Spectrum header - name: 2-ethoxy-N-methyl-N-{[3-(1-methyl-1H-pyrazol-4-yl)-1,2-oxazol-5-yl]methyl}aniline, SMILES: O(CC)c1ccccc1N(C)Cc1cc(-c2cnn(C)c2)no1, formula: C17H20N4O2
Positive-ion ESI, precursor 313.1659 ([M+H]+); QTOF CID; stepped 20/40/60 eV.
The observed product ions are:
Intense, over 30%: 94.066 [C6H8N+], 122.061 [C7H8NO+], 151.100. Moderate, 5 to 30%: 95.050 [C6H7O+], 134.061 [C8H8NO+], 164.108 [C10H14NO+], 313.166 [C17H21N4O2+]. Faint, up to 5%: 77.039 [C6H5+], 108.046, 149.084 [C7H9N4+].
